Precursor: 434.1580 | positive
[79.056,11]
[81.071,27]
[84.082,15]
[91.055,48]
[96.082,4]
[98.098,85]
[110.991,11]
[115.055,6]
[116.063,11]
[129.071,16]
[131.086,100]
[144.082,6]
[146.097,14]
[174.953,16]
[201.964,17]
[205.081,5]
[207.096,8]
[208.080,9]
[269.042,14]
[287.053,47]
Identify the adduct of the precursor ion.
[M+H]+
Best-fit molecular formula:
C21H27N3O3S2
SMILES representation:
CC1Cc2ccccc2CN1S(=O)(=O)c1ccsc1C(=O)NCC1CCCCN1
Which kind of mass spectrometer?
Bruker timsTOF Pro 2
Collision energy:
60 eV
CCS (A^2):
196.2
